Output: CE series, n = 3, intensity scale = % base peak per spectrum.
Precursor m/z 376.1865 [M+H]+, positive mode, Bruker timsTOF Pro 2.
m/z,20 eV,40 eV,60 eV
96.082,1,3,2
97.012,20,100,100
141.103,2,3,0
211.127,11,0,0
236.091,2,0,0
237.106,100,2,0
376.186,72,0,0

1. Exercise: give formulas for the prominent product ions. 237.106 C12H17N2OS+
2. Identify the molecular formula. C20H26FN3OS
3. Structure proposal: O=C(NCCc1ccccc1F)NCC1CCCN(Cc2cccs2)C1
